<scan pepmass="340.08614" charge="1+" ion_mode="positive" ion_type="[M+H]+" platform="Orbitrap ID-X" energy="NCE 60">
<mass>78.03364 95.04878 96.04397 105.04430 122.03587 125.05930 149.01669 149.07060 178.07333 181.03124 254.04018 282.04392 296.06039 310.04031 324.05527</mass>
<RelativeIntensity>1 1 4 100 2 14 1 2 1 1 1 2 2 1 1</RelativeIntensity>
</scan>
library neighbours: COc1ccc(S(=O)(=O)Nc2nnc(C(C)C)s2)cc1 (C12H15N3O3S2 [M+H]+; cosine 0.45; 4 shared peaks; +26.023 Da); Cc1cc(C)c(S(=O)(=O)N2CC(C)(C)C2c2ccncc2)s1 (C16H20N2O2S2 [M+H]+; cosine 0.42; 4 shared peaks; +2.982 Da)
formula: C16H13N5O2S
smiles: COc1cc(OC)cc(-c2nn3c(-c4ccccn4)nnc3s2)c1
